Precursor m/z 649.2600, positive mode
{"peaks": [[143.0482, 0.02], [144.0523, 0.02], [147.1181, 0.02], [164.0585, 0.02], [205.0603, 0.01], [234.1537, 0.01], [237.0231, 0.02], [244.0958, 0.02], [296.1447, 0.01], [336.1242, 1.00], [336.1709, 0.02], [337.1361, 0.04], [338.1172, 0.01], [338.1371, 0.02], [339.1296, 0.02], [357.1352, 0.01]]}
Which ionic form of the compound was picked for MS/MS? [2M+Na]+
What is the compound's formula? C15H23NO4S
Precursor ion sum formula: C30H46N2NaO8S2+
Peak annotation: 336.1242 C15H23NNaO4S+
What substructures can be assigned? sulfonamide; benzene ring; morpholine
Proposed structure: CCCOc1cc(C)c(C)cc1S(=O)(=O)N1CCOCC1
Putative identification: 4-(4,5-dimethyl-2-propoxybenzenesulfonyl)morpholine
Instrument: Bruker timsTOF Pro 2
Energy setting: 60 eV
Collision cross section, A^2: 253.0
